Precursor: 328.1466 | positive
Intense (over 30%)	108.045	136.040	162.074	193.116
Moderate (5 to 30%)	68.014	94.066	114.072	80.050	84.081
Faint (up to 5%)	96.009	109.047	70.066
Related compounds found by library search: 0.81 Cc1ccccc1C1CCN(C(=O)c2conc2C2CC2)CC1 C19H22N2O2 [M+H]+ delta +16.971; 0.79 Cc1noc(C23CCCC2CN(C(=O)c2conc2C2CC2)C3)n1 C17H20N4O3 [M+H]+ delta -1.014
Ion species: [M+H]+
Possible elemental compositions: C15H19F2N3O3 (-0.4 ppm), C12H20F3N3O4 (-3.9 ppm), C8H22FN9S2 (-9.3 ppm); 42 CHNOPSFCl formulas within 10 ppm
What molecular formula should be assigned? C15H19F2N3O3
Inferred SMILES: C1C(NC(=O)C(C)(F)F)CC1N(C)C(=O)c1conc1C1CC1
Instrument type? Bruker timsTOF Pro 2
CE: 40 eV
Collision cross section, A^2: 175.1
